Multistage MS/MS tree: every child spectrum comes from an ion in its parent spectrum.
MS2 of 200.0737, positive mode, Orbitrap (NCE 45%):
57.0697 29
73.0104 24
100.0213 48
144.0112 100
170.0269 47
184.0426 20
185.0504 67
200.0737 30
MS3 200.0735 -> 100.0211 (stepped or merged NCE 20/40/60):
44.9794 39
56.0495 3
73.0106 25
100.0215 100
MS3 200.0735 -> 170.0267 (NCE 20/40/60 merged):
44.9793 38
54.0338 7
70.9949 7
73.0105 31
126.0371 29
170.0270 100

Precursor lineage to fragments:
C9H14NO2S+ -(C5H8O2)-> C4H6NS+
C9H14NO2S+ -(C2H6)-> C7H8NO2S+
Question: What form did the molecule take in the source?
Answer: [M+H]+
Question: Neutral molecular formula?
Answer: C9H13NO2S
Question: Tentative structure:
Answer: O=C(O)c1sc(C(C)(C)C)nc1C
